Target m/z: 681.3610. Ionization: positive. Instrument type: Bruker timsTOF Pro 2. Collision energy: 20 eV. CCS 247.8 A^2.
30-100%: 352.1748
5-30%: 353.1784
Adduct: [2M+Na]+
Formula: C17H23N5O2
Fragments: 352.1748 C17H23N5NaO2+
